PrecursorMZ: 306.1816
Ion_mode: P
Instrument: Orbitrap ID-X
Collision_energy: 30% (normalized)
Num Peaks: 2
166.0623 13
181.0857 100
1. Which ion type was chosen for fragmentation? [M+H]+
2. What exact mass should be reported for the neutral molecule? 305.1739
3. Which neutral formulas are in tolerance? C9H23N9OS (-1.0 ppm), C16H23N3O3 (+1.3 ppm), C13H24FN3O4 (-2.5 ppm), C14H28NO4P (-4.2 ppm), C15H28ClNO3 (-4.7 ppm); 8 CHNOPSFCl formulas within 5 ppm
4. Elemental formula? C16H23N3O3
5. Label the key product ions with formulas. 181.0857 C10H13O3+; 166.0623 C9H10O3+
6. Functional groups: methoxy, secondary amine, benzene ring, imidazole
7. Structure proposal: COc1ccc(CNCCCn2ccnc2)c(OC)c1OC
